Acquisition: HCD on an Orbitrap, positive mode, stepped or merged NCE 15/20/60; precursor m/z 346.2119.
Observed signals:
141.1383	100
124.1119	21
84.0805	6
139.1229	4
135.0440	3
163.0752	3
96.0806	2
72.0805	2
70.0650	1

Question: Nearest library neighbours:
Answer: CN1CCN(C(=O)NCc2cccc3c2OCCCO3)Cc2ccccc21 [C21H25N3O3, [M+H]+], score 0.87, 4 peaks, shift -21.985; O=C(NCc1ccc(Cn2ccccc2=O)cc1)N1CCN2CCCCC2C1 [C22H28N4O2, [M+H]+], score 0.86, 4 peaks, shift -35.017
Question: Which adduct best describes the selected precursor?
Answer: [M+H]+
Question: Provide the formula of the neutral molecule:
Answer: C19H27N3O3
Question: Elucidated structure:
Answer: c12cc(CNC(=O)N3CC4CCCN4CC3C)ccc1OCCCO2
